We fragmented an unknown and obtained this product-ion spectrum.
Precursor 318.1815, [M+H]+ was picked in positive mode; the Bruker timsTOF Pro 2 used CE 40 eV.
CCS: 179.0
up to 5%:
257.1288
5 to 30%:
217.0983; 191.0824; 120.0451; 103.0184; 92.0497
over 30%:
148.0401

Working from [M+H]+: M = 318.1815 - 1.0073 = 317.1742 Da.
formula_candidates=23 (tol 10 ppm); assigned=C17H23N3O3; error=+0.9 ppm; rdbe=8
With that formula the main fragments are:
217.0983 C12H13N2O2+, loss of C5H11NO
191.0824 C10H11N2O2+, loss of C7H13NO
148.0401 C8H6NO2+, loss of C9H18N2O
120.0451 C7H6NO+, loss of C10H18N2O2
103.0184 C7H3O+, loss of C10H21N3O2
92.0497 C6H6N+, loss of C11H18N2O3
Taken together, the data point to 3-[4-(2-hydroxycyclopentyl)piperazine-1-carbonyl]benzamide (C17H23N3O3; NC(=O)c1cccc(C(=O)N2CCN(C3CCCC3O)CC2)c1).
